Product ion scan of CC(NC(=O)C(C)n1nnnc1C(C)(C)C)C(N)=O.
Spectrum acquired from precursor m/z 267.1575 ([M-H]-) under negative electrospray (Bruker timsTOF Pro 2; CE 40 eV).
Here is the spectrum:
87.0566/15(C3H7N2O-)  97.0776/32(C5H9N2-)  125.0830/100(C5H9N4-)
